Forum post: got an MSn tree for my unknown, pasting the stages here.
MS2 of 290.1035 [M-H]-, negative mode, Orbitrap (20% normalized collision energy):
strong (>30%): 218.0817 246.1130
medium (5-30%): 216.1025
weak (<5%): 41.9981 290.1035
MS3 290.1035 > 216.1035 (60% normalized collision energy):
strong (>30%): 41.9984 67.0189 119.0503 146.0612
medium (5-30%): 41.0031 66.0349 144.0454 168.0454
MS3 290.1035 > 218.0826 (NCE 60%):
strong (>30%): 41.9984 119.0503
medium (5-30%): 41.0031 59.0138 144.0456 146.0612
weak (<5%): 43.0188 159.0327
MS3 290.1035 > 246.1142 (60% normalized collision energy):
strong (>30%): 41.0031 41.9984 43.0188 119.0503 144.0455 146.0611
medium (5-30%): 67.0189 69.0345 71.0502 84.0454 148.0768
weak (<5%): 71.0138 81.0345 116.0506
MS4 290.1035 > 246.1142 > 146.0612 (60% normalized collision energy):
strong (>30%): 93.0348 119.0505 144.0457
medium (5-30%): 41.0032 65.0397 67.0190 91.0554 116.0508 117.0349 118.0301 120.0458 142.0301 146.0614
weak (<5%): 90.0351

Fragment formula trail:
C15H16NO5- -(C2H2O3)-> C13H14NO2-
C15H16NO5- -(C3H4O2)-> C12H12NO3-
C15H16NO5- -(CO2)-> C14H16NO3- -(C5H8O2)-> C9H8NO-
What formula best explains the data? C15H17NO5
What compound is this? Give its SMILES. O=C(NC(C(=O)O)c1ccc2c(c1)CCO2)C1CCCO1
Compound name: 2-(2,3-dihydro-1-benzofuran-5-yl)-2-{[(2S)-oxolan-2-yl]formamido}acetic acid
